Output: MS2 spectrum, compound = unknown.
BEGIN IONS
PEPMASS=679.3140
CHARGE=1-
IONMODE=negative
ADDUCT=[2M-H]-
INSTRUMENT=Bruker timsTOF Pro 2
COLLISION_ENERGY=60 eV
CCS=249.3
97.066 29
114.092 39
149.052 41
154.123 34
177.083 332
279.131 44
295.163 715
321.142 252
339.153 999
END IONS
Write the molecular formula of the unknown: C17H22F2N2O3. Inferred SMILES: CC(C)(CC(=O)O)CC(=O)NC1CCN(c2ccc(F)cc2F)C1.
